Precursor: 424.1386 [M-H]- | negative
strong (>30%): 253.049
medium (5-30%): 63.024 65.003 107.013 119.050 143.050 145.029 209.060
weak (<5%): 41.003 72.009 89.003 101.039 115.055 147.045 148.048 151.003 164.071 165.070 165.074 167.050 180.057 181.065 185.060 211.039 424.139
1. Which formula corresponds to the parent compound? C23H23NO7
2. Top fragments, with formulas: 253.049 C15H9O4-, 209.060 C14H9O2-, 145.029 C9H5O2-, 119.050 C8H7O-, 63.024 C5H3-, 41.003 C2HO-
3. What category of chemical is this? Flavones
4. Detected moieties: carboxylic acid, amide, phenol, benzene ring
5. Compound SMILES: CC(C)CC(NC(=O)COc1cc(O)c2c(=O)cc(-c3ccccc3)oc2c1)C(=O)O
6. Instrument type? Orbitrap ID-X, MSn scans merged into one pseudo-MS2
7. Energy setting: stepped or merged NCE 20/30/40/60
